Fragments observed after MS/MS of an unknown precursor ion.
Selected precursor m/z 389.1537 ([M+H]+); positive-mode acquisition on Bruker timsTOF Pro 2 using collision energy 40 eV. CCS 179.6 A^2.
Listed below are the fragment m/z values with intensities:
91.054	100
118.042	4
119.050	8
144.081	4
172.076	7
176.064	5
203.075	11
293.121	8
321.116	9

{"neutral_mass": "388.1459", "precursor_ion": "C18H19F2N6O2+", "fragments": "321.116 C15H15F2N4O2+; 293.121 C14H15F2N4O+; 203.075 C7H9F2N4O+; 176.064 C6H8F2N3O+; 172.076 C11H10NO+; 144.081 C10H10N+; 119.050 C8H7O+; 91.054 C7H7+", "diagnostic_ions": "91.054 = benzyl/tropylium", "formula": "C18H18F2N6O2", "rdbe": "12", "groups": "amide; benzene ring; pyrazole", "smiles": "O=C(c1ccc(Cn2cccn2)cc1)N1CCn2c(nn(CC(F)F)c2=O)C1"}
